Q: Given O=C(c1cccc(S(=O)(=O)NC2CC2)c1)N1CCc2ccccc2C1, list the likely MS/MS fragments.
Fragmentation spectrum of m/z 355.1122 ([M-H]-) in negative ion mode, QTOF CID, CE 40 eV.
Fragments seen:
mz,intensity,formula
63.963,7,O2S-
64.971,8,HO2S-
77.040,4,C6H5-
120.013,35,C3H6NO2S-
130.067,10,C9H8N-
139.994,10,C6H4O2S-
158.061,4,C10H8NO-
195.036,5,C9H9NO2S-
196.044,4,C9H10NO2S-
233.085,2,
234.092,4,C16H12NO-
236.108,100,C16H14NO-
252.103,6,
264.049,2,
300.070,43,C16H14NO3S-
355.113,12,C19H19N2O3S-
CCS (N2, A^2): 187.1
